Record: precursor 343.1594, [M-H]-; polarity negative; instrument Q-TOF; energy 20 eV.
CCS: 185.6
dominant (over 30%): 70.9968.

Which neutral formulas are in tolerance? C18H24N4OS (-1.2 ppm), C16H31Cl2FO2 (-5.3 ppm), C13H21F5N4O (+9.1 ppm); 53 CHNOPSFCl formulas within 10 ppm. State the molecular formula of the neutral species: C18H24N4OS. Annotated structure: CC(NC1(CNC(=O)c2snnc2C)CCCC1)c1ccccc1.
